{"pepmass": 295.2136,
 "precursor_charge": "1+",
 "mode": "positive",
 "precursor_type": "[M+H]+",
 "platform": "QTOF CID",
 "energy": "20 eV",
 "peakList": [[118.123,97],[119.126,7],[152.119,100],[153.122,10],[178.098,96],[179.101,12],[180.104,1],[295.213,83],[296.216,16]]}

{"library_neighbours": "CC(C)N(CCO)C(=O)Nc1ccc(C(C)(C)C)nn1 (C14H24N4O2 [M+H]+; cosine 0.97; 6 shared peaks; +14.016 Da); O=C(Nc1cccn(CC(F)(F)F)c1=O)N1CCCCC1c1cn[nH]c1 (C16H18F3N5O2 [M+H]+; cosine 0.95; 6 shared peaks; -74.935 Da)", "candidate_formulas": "C15H26N4O2 (+2.5 ppm), C13H31N2O3P (-3.1 ppm), C10H27ClN8 (+5.4 ppm), C8H23FN10O (+7.8 ppm), C10H24F2N8 (-9.8 ppm); 10 CHNOPSFCl formulas within 10 ppm", "formula": "C15H26N4O2", "fragments": "178.098 C9H12N3O+; 152.119 C8H14N3+; 118.123 C6H16NO+", "smiles": "CC(C)(C)c1ccc(NC(=O)NC(CO)C(C)(C)C)nn1"}
